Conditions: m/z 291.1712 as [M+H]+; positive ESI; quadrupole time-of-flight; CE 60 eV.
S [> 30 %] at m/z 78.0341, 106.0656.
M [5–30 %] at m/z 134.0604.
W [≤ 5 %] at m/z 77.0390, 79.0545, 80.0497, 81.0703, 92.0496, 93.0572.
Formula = C16H22N2O3
Name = methyl 1-[3-(pyridin-2-yl)propanamido]cyclohexane-1-carboxylate
Smiles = COC(=O)C1(NC(=O)CCc2ccccn2)CCCCC1
